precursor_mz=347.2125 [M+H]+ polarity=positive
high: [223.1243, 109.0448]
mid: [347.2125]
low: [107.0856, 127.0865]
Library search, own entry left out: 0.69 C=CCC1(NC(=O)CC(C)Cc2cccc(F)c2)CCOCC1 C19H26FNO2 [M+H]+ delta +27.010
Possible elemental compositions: C20H27FN2O2 (-1.3 ppm), C12H29ClF2N6O (-2.1 ppm), C21H31O2P (-2.7 ppm), C22H31ClO (-3.2 ppm), C15H30N4O3S (+3.9 ppm); 15 CHNOPSFCl formulas within 5 ppm
Formula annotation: C20H27FN2O2
For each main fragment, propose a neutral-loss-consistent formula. 223.1243 C12H16FN2O+; 109.0448 C7H6F+
Q: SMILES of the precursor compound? O=C(CCC1CCCC1)NCC1CC(=O)N(Cc2ccc(F)cc2)C1
Which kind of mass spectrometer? Orbitrap ID-X
Collision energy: NCE 20
